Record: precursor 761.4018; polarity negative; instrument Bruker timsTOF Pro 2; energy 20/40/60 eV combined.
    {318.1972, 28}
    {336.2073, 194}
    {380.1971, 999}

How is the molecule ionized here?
[2M-H]-
Proposed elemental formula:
C22H27N3O3
Give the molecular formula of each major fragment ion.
380.1971 C22H26N3O3-, 336.2073 C21H26N3O-
Give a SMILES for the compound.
Cc1cccc(C)c1NC(=O)CN1CCN(Cc2ccc(C(=O)O)cc2)CC1
